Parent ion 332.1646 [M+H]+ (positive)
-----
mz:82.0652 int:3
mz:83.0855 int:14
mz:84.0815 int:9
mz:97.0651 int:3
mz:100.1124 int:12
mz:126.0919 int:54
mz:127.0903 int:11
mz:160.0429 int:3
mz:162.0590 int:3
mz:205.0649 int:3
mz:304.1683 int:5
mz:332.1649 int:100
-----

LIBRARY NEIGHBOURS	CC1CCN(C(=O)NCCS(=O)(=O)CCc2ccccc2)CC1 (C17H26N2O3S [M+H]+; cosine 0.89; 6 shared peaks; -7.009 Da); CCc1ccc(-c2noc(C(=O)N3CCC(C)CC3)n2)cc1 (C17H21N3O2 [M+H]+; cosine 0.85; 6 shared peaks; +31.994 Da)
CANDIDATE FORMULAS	C22H21NO2 (+0.3 ppm), C14H25N3O4S (+2.3 ppm), C14H25F4NOS (-6.0 ppm); 43 CHNOPSFCl formulas within 10 ppm
FORMULA	C14H25N3O4S
SMILES	CC1CCN(C(=O)C(=O)NCC2CCN(S(C)(=O)=O)C2)CC1
INSTRUMENT	Bruker timsTOF Pro 2
COLLISION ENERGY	stepped 20/40/60 eV
CCS	173.3
